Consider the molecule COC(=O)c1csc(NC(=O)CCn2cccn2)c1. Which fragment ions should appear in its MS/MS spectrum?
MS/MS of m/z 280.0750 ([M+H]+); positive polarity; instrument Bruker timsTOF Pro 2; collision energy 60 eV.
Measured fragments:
x=168.0114, y=25, id=C7H6NO2S+
x=158.0274, y=7, id=C6H8NO2S+
x=135.9843, y=7, id=C6H2NOS+
x=126.0014, y=93, id=C5H4NOS+
x=123.9854, y=38, id=C5H2NOS+
x=108.9746, y=20, id=C5HOS+
x=99.0136, y=66, id=C4H5NS+
x=98.9895, y=19, id=C4H3OS+
x=98.0057, y=33, id=C4H4NS+
x=97.9819, y=9
x=97.0107, y=8, id=C5H5S+
x=95.9892, y=5, id=C4H2NS+
x=91.0536, y=7
x=81.0447, y=9, id=C4H5N2+
x=80.9794, y=8, id=C4HS+
x=80.0500, y=47, id=C5H6N+
x=80.0134, y=6
x=70.9955, y=6
x=69.0450, y=100, id=C3H5N2+
x=68.9796, y=5
Ion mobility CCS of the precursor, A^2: 166.0
